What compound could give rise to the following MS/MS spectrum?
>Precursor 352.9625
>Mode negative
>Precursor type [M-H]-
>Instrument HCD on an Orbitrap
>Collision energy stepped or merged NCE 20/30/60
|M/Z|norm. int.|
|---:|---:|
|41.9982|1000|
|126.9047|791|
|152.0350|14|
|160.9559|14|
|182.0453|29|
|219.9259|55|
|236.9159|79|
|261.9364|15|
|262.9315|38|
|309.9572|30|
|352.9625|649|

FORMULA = C9H11IN2O5
GROUPS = alcohol; pyrimidine
NAME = idoxuridine
SMILES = c1c(I)c(=O)[nH]c(=O)n1C1CC(O)C(CO)O1
